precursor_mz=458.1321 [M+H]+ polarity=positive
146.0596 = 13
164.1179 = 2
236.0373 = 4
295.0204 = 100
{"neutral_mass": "457.1242", "candidate_formulas": "C19H23ClF2N5O2P (+0.5 ppm), C17H20FN5O9 (+0.7 ppm), C21H23N5O3S2 (+1.3 ppm); 153 CHNOPSFCl formulas within 5 ppm", "formula": "C21H23N5O3S2", "precursor_ion": "C21H24N5O3S2+", "fragments": "295.0204 C12H11N2O3S2+; 146.0596 C9H8NO+", "smiles": "O=C(c1ccc(NC2=NC3CS(=O)(=O)CC3S2)cc1)N1CCN(c2ccccn2)CC1", "instrument": "Orbitrap ID-X", "collision_energy": "NCE 45"}
